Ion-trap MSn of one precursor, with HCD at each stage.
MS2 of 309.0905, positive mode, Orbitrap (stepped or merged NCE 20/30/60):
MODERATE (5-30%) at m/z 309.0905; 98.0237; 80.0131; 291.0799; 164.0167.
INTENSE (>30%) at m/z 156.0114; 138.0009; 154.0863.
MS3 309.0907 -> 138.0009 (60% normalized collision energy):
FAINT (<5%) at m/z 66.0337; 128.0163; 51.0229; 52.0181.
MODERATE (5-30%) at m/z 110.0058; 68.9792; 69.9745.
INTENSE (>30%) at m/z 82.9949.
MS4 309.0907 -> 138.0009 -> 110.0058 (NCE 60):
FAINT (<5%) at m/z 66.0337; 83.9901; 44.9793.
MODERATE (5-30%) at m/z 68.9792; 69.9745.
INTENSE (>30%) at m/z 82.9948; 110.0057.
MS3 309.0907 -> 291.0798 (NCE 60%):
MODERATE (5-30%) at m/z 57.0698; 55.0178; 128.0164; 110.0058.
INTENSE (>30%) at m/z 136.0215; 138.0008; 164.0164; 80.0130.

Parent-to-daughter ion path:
C14H17N2O4S+ -(C8H13NO3)-> C6H4NOS+ -(CO)-> C5H4NS+
C14H17N2O4S+ -(H2O)-> C14H15N2O3S+
adduct	[M+H]+
formula	C14H16N2O4S
smiles	S(c1ncccc1C(=O)O)C1CC(=O)N(CCCC)C1=O
